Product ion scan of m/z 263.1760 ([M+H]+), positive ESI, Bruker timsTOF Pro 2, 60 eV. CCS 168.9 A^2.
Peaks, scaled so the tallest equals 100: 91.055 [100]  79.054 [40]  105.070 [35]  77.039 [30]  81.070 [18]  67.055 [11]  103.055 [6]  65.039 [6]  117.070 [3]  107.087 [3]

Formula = C15H22N2O2
Smiles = Cc1conc1CNC(=O)C1CC1C1CCCCC1
Name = 2-cyclohexyl-N-[(4-methyl-1,2-oxazol-3-yl)methyl]cyclopropane-1-carboxamide
